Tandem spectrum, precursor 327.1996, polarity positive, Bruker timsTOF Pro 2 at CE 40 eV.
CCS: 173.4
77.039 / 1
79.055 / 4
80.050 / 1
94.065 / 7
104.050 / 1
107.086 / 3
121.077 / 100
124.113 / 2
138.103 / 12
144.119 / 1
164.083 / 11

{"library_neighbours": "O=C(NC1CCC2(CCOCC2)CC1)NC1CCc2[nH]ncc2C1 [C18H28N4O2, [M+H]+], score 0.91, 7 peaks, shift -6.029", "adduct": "[M+H]+", "neutral_mass": "326.1918", "candidate_formulas": "C16H24F2N4O (+1.6 ppm), C18H30O3S (+2.3 ppm), C14H30O8 (-5.3 ppm), C17H33Cl2F (-6.2 ppm), C11H27FN6O2S (+7.1 ppm); 27 CHNOPSFCl formulas within 10 ppm", "formula": "C16H24F2N4O", "precursor_ion": "C16H25F2N4O+", "rdbe": "6", "smiles": "O=C(NCCC1CCC(F)(F)CC1)NC1CCc2[nH]ncc2C1"}
